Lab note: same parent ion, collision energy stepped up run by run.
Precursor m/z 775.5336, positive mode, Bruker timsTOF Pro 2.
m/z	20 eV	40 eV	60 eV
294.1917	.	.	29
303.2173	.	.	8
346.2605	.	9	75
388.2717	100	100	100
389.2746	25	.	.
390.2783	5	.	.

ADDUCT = [2M+H]+
FRAGMENTS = 388.2717 C21H34N5O2+, 346.2605 C19H32N5O+, 294.1917 C14H24N5O2+
FORMULA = C21H33N5O2
SMILES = CC(=O)N1CCN(c2nnc(C3CC3)n2CC2CCCO2)CC12CCCCC2
